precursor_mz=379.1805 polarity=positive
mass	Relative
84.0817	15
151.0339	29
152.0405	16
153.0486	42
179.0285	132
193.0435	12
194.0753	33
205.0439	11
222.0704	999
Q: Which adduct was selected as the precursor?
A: [M+H]+
Q: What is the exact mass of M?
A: 378.1726
Q: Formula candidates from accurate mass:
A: C16H20F2N8O (+1.1 ppm), C18H26N4O3S (+1.8 ppm), C16H23FN8S (-4.8 ppm), C12H29Cl2FN6O2 (+5.1 ppm), C17H30O7S (+5.3 ppm); 80 CHNOPSFCl formulas within 10 ppm
Q: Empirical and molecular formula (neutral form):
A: C18H26N4O3S
Q: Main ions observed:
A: 222.0704 C10H12N3OS+; 194.0753 C9H12N3S+; 179.0285 C8H7N2OS+; 153.0486 C7H9N2S+
Q: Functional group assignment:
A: amide; piperidine; thiophene; pyrazole
Q: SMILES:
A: CCOC1CCN(C(=O)C(C)NC(=O)c2cc3c(C)nn(C)c3s2)CC1
Q: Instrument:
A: Bruker timsTOF Pro 2
Q: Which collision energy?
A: 40 eV
Q: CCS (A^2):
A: 207.2
